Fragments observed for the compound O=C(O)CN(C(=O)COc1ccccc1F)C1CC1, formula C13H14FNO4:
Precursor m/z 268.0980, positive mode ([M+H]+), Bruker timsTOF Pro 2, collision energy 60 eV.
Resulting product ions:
70.065 2 <C4H8N+>
73.008 2 <C6H+>
74.015 18 <C6H2+>
75.023 49 <C6H3+>
77.039 38 <C6H5+>
92.026 5 <C6H4O+>
95.029 100 <C6H4F+>
97.045 20 <C6H6F+>
125.041 3 <C7H6FO+>
Ion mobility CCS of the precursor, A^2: 156.6
